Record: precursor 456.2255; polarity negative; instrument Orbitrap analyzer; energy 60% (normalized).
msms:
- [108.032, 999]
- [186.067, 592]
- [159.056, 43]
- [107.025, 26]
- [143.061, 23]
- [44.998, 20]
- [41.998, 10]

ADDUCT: [M+HCOO]-
CANDIDATE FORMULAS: C22H29N5O3 (+0.6 ppm), C19H30FN5O4 (-2.2 ppm), C21H34ClN3O3 (-3.8 ppm); 28 CHNOPSFCl formulas within 5 ppm
FORMULA: C22H29N5O3
PRECURSOR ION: C23H30N5O5-
FRAGMENTS: 186.067 C10H8N3O-, 159.056 C9H7N2O-
RDBE: 11
SMILES: c1(Oc2cccnc2)ccc(NC(=O)NC2CCN(C(=O)C(CC)CC)CC2)cn1
